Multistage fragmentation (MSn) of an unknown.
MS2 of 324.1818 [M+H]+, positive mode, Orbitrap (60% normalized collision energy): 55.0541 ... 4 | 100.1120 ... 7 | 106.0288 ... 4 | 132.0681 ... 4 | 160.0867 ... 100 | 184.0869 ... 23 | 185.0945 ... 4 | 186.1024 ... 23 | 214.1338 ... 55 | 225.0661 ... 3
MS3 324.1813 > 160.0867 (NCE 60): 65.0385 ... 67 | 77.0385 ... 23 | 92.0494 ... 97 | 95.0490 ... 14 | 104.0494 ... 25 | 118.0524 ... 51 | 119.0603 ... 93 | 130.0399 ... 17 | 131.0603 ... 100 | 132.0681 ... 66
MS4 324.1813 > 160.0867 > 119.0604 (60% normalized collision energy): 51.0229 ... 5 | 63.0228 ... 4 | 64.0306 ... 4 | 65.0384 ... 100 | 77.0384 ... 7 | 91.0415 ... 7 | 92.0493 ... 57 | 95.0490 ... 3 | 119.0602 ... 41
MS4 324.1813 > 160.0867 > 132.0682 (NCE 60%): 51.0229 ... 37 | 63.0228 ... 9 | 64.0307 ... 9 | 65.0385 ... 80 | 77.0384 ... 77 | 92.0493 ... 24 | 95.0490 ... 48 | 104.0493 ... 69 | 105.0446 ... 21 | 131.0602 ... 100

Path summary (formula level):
C18H22N5O+ -(C9H12N2O)-> C9H10N3+ -(C2H3N)-> C7H7N2+
C18H22N5O+ -(C9H12N2O)-> C9H10N3+ -(CH2N)-> C8H8N2+
Q: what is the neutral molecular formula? C18H21N5O
SMILES: Cc1ccc(OCC2CCN(c3nc4ccccc4n3C)C2)nn1
